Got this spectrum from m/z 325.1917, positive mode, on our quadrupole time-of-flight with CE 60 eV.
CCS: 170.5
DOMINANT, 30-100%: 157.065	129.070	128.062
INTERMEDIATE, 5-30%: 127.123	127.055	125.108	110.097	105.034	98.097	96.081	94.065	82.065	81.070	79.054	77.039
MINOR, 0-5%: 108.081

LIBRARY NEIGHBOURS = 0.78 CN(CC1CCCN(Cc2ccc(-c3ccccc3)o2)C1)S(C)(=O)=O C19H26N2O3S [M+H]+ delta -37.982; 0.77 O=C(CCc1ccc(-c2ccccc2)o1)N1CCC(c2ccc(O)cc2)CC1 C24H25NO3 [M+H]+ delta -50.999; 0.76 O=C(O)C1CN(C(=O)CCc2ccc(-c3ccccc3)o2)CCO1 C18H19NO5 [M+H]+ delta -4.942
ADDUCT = [M+H]+
FORMULA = C20H24N2O2
RDBE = 10
NAME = 1-{octahydro-1H-pyrrolo[3,4-c]pyridin-5-yl}-3-(5-phenylfuran-2-yl)propan-1-one
SMILES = O=C(CCc1ccc(-c2ccccc2)o1)N1CCC2CNCC2C1
